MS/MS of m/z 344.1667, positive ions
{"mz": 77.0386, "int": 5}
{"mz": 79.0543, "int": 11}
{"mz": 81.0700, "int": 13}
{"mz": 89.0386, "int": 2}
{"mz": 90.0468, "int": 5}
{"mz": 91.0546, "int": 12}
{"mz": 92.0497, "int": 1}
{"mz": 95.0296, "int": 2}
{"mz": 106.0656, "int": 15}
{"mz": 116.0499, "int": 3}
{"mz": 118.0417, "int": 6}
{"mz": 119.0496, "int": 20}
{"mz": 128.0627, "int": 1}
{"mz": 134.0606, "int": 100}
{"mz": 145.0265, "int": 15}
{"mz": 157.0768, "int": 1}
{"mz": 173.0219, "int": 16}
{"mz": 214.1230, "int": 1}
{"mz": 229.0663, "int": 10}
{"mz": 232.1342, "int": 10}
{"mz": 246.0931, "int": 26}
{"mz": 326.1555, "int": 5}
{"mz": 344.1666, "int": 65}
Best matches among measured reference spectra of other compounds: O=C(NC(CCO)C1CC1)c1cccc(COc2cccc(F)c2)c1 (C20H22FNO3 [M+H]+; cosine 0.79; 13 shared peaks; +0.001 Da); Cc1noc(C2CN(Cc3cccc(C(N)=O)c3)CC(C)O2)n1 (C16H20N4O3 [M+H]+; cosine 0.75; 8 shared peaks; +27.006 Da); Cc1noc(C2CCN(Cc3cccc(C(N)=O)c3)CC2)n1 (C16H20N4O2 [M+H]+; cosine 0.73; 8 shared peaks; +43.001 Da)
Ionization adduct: [M+H]+
Formulas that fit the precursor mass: C11H24F2N5O3P (+2.7 ppm), C20H22FNO3 (+3.1 ppm), C18H19F2N5 (-4.2 ppm), C15H28F3NS2 (-6.1 ppm); 45 CHNOPSFCl formulas within 10 ppm
Anyone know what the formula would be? C20H22FNO3
Exercise: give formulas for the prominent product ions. 246.0931 C14H13FNO2+, 119.0496 C8H7O+, 106.0656 C7H8N+, 91.0546 C7H7+, 81.0700 C6H9+
Precursor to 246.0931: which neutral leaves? C6H10O
Key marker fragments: 91.0546 = benzyl/tropylium; 77.0386 = phenyl
Assigned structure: O=C(NC1CCC(O)CC1)c1cccc(COc2cccc(F)c2)c1
Instrument: Bruker timsTOF Pro 2
Energy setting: 20/40/60 eV combined
Collision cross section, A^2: 185.9
